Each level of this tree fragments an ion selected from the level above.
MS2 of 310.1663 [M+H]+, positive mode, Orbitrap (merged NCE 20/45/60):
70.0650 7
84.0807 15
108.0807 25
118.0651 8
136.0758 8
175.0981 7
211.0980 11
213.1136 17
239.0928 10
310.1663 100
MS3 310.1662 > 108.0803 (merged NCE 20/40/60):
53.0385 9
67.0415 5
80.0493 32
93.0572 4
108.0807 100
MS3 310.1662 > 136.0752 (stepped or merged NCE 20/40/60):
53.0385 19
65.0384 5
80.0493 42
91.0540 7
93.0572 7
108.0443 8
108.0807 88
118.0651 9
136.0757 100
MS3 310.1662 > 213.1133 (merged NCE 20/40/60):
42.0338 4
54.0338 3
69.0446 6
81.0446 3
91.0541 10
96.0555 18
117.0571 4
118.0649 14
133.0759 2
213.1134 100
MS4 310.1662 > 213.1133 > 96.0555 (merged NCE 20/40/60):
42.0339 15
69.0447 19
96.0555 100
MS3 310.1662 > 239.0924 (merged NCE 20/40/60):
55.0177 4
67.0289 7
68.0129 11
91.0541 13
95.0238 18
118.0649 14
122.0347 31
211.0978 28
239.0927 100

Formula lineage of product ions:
C17H20N5O+ -(C5H7NO)-> C12H13N4+
C17H20N5O+ -(C4H9N)-> C13H11N4O+
- Give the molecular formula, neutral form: C17H19N5O
- Structure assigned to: 2-(3-METHYLPHENYL)-5-[(PYRROLIDIN-1-YL)METHYL]-4H,7H-[1,2,4]TRIAZOLO[1,5-A]PYRIMIDIN-7-ONE
- What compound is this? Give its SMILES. Cc1cccc(-c2nc3nc(CN4CCCC4)cc(=O)n3[nH]2)c1
